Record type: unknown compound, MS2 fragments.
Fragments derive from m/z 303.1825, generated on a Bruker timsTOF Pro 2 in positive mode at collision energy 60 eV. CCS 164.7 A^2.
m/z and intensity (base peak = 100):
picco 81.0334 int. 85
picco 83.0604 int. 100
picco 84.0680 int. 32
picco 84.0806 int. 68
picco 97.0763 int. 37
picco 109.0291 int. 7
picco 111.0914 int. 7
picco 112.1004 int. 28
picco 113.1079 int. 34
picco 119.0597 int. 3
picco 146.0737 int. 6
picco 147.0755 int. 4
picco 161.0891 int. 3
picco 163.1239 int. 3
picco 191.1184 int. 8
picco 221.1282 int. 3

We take [M+H]+, so the intact neutral weighs 303.1825 - 1.0073 = 302.1752 Da.
Candidates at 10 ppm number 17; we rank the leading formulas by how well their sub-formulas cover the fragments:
C16H22N4O2 +3.1 ppm, 98%
C11H23ClN8 +6.0 ppm, 98%
C9H19FN10O +8.2 ppm, 98%
C13H23FN4O3 -0.6 ppm, 96%
C9H22N10S +0.9 ppm, 96%
Both C16H22N4O2 and C11H23ClN8 account for the product ions equally. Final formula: C16H22N4O2 (+3.1 ppm, RDBE 8).
Diagnostic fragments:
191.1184 C11H15N2O+, loss of C5H8N2O
113.1079 C6H13N2+, loss of C10H10N2O2
112.1004 C6H12N2+, loss of C10H11N2O2
111.0914 C6H11N2+, loss of C10H12N2O2
97.0763 C5H9N2+, loss of C11H14N2O2
84.0806 C5H10N+, loss of C11H13N3O2
84.0680 C4H8N2+, loss of C12H15N2O2
83.0604 C4H7N2+, loss of C12H16N2O2
81.0334 C5H5O+, loss of C11H18N4O
Output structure CCN1CCN(C(=O)Cc2ccoc2)CC1c1nccn1C, formula C16H22N4O2.
